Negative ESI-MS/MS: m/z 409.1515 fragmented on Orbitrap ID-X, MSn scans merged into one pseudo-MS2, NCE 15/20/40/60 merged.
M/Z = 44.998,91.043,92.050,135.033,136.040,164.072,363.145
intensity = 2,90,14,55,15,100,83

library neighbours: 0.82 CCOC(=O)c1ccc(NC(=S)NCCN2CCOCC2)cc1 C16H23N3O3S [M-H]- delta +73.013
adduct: [M+HCOO]-
formula: C20H20N4O3
name: Ethyl 4-((4-pyrazol-1-ylphenyl)methylcarbamoylamino)benzoate
smiles: CCOC(=O)c1ccc(NC(=O)NCc2ccc(-n3cccn3)cc2)cc1
